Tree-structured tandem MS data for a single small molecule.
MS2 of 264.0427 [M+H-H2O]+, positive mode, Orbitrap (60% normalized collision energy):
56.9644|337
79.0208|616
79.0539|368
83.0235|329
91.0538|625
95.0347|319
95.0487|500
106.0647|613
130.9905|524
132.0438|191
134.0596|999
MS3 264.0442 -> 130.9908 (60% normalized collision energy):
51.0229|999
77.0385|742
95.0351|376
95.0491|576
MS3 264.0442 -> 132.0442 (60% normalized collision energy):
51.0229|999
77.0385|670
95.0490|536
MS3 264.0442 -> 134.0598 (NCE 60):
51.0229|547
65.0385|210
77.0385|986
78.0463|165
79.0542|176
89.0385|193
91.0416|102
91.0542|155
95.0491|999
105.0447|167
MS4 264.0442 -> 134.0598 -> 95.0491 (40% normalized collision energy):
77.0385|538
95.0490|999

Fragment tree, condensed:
C11H10N3O3S+ -(C8H7NO)-> C3H3N2O2S+
C11H10N3O3S+ -(C3H4N2O2S)-> C8H6NO+
C11H10N3O3S+ -(C3H2N2O2S)-> C8H8NO+ -(C2HN)-> C6H7O+
What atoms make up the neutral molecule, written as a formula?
C11H11N3O4S
Record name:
2-(N-methyl-1H-pyrazole-4-sulfonamido)benzoic acid
Structure, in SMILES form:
c1n[nH]cc1S(=O)(=O)N(C)c1ccccc1C(=O)O
